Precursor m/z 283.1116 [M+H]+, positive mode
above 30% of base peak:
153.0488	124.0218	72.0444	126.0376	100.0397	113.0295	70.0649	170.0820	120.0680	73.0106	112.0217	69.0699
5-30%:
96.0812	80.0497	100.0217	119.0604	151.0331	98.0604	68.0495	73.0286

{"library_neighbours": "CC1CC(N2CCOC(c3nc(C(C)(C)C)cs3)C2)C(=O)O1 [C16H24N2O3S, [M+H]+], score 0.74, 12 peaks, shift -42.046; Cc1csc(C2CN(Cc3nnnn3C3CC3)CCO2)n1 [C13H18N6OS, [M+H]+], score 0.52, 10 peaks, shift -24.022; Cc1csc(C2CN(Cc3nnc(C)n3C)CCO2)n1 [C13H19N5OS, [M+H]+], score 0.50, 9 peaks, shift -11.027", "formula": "C13H18N2O3S", "fragments": "170.0820 C8H12NO3+, 153.0488 C7H9N2S+, 126.0376 C6H8NS+, 124.0218 C6H6NS+, 113.0295 C5H7NS+, 100.0397 C4H6NO2+, 72.0444 C3H6NO+, 70.0649 C4H8N+", "smiles": "Cc1csc(C2CN(C3CC(C)OC3=O)CCO2)n1", "instrument": "Bruker timsTOF Pro 2", "collision_energy": "60 eV", "ccs": "156.7"}
